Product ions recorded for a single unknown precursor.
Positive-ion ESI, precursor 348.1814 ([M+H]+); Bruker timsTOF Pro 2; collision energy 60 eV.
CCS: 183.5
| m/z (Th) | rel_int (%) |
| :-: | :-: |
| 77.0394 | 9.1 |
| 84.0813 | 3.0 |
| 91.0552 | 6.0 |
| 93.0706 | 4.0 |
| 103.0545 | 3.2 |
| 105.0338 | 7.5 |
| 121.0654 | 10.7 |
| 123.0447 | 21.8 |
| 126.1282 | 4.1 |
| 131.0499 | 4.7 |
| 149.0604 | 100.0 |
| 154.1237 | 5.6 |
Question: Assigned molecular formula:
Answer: C19H25NO5
Question: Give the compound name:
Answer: 2-{1-[2-(2,3-dihydro-1,4-benzodioxin-6-yl)acetyl]piperidin-3-yl}-2-methylpropanoic acid
Question: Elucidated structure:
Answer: C1CC(C(C)(C)C(=O)O)CN(C(=O)Cc2ccc3c(c2)OCCO3)C1
